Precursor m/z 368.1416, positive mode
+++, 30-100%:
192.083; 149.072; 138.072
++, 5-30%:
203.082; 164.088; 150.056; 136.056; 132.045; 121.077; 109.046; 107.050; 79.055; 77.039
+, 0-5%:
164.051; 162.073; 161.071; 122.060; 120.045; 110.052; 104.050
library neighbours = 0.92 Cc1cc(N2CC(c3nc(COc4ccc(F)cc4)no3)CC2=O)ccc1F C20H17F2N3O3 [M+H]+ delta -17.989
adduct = [M+H]+
neutral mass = 367.1332
formula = C20H18FN3O3
fragments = 192.083 C11H11FNO+, 164.088 C10H11FN+, 164.051 C9H7FNO+, 138.072 C8H9FN+, 136.056 C8H7FN+, 132.045 C8H6NO+, 110.052 C7H7F+, 109.046 C7H6F+
smiles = Cc1cc(N2CC(c3nc(COc4ccccc4)no3)CC2=O)ccc1F
instrument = Bruker timsTOF Pro 2
collision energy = 40 eV
ccs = 181.7
